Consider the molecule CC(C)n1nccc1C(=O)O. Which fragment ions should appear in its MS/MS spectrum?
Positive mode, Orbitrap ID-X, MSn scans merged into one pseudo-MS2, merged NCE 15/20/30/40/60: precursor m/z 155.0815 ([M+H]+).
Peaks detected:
40.018:15
67.018:4
95.024:100 C4H3N2O+
109.076:3 C6H9N2+
113.034:28 C4H5N2O2+
155.081:4 C7H11N2O2+
